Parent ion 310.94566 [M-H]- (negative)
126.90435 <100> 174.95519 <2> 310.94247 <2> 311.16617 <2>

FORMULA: C8H10ClIN2O
FRAGMENTS: 126.90435 I-
DIAGNOSTIC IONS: 126.90435 = iodide
SMILES: CC(CO)Nc1cc(I)c(Cl)cn1
INSTRUMENT: Orbitrap ID-X
COLLISION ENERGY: NCE 30%
